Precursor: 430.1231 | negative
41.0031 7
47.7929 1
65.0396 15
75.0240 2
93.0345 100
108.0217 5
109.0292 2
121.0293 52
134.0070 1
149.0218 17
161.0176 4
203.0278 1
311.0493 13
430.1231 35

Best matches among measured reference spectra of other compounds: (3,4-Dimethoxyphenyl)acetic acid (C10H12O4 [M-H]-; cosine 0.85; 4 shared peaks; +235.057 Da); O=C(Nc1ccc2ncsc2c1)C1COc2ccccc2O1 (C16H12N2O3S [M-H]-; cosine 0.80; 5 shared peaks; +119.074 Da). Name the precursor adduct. [M-H]-. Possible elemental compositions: C24H21N3O3S (0.0 ppm), C13H26FN5O6S2 (-1.1 ppm), C10H23F5N7O2PS (+2.8 ppm), C19H16F3N7O2 (-3.2 ppm); 108 CHNOPSFCl formulas within 5 ppm. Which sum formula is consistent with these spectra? C24H21N3O3S. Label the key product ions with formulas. 121.0293 C7H5O2-, 93.0345 C6H5O-, 65.0396 C5H5-. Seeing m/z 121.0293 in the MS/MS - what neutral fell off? C17H15N3OS. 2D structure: O=C(Nc1sc2c(c1C#N)CCN(Cc1ccccc1)C2)C1COc2ccccc2O1. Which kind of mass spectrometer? Orbitrap ID-X, MSn scans merged into one pseudo-MS2. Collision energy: merged NCE 20/40/45/60.
